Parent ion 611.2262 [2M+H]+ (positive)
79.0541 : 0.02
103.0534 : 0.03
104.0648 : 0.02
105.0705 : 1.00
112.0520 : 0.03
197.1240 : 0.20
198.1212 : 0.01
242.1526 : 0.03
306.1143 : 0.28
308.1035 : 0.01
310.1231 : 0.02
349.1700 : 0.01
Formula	C16H19NO3S
Fragments	306.1143 C16H20NO3S+; 105.0705 C8H9+; 103.0534 C8H7+
Smiles	Cc1ccccc1CNc1ccc(S(=O)(=O)CCO)cc1
Instrument	Bruker timsTOF Pro 2
Collision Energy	20/40/60 eV combined
Ccs	251.7
